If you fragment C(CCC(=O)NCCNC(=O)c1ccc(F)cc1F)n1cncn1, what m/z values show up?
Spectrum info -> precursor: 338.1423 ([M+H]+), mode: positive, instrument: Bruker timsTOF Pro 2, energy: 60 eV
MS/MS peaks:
HIGH (> 30 %): 141.015 [C7H3F2O+]
MID (5–30 %): 113.020 [C6H3F2+] / 184.057 [C9H8F2NO+]
LOW (≤ 5 %): 86.060 [C4H8NO+]
